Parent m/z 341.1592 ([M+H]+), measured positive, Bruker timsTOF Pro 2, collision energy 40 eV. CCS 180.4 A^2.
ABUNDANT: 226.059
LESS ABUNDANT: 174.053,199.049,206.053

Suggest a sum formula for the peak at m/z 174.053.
C8H7F3N+
What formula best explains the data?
C16H19F3N4O
Determine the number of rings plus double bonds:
8
Groups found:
amide; benzene ring; trifluoromethyl
In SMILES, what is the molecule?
CC(C)C(C)C(=O)NC(c1cccc(C(F)(F)F)c1)c1nnc[nH]1
